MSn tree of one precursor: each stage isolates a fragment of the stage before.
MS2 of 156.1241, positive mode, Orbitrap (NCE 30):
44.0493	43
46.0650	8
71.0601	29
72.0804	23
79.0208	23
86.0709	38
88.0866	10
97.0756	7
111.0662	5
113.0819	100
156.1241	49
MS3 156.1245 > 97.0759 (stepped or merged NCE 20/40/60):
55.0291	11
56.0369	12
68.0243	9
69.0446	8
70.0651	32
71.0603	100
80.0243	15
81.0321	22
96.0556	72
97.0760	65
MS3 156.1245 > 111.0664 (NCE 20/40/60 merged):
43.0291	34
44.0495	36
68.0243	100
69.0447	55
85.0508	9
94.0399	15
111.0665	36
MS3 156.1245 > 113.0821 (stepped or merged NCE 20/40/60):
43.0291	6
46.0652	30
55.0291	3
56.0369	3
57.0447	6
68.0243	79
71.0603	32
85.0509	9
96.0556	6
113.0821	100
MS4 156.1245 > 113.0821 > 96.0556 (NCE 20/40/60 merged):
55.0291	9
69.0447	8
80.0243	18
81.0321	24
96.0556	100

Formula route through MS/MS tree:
C6H14N5+ -(CH5N3)-> C5H9N2+
C6H14N5+ -(C2H7N)-> C4H7N4+
C6H14N5+ -(C2H5N)-> C4H9N4+ -(H3N)-> C4H6N3+
State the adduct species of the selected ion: [M+H]+. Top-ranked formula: C6H13N5. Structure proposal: CC1N=C(N)NC(N(C)C)=N1.
